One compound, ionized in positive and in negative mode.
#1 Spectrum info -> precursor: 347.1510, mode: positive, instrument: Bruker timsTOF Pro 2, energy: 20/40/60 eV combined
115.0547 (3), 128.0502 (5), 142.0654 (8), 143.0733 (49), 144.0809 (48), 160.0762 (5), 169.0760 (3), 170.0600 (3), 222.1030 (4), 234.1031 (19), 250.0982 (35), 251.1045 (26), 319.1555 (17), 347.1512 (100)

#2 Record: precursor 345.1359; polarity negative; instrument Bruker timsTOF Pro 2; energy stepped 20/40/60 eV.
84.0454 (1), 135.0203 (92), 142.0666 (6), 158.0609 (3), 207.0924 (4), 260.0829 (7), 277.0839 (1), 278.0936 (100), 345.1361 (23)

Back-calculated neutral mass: 346.1437 from 347.1510 as [M+H]+, 346.1432 from 345.1359 as [M-H]-.
FORMULA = C20H18N4O2
FRAGMENTS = from the [M-H]- precursor, 278.0936 C16H12N3O2-; 260.0829 C16H10N3O-; 158.0609 C10H8NO-; 142.0666 C10H8N-; 135.0203 C6H3N2O2-
NAME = N-[3-(3-cyanopropoxy)pyridin-2-yl]-2-methylquinoline-4-carboxamide
SMILES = c1(OCCCC#N)cccnc1NC(=O)c1cc(C)nc2ccccc12
